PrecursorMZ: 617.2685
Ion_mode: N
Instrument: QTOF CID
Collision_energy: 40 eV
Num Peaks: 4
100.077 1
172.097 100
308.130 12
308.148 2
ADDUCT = [2M-H]-
FORMULA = C16H20FNO4
PRECURSOR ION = C32H39F2N2O8-
FRAGMENTS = 308.130 C16H19FNO4-; 172.097 C8H14NO3-
GROUPS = carboxylic acid, amide, benzene ring, aryl fluoride
SMILES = c1cc(F)ccc1CC(=O)N(CCC(=O)O)C1CCOCC1
